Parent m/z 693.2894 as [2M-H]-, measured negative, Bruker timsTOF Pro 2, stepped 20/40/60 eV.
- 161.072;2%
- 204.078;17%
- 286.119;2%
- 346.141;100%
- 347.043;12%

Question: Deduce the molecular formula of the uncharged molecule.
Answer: C17H21N3O5
Question: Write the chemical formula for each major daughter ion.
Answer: 346.141 C17H20N3O5-, 204.078 C10H10N3O2-
Question: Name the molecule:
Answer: 2-[4-(3-ethyl-2-oxo-2,3-dihydro-1H-1,3-benzodiazole-5-amido)oxan-4-yl]acetic acid
Question: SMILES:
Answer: CCn1c(=O)[nH]c2ccc(C(=O)NC3(CC(=O)O)CCOCC3)cc21
